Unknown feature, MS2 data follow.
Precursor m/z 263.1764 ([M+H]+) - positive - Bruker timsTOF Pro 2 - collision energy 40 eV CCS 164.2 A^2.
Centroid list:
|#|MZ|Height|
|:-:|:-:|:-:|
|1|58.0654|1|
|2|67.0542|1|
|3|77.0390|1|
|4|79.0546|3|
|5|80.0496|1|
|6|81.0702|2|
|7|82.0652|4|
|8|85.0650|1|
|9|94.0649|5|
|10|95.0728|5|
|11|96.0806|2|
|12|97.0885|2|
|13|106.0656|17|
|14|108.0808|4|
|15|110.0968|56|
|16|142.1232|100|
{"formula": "C15H22N2O2", "groups": "amide, methoxy, tertiary amine, benzene ring, piperidine", "smiles": "COCC1CCCN(CC(=O)Nc2ccccc2)C1"}
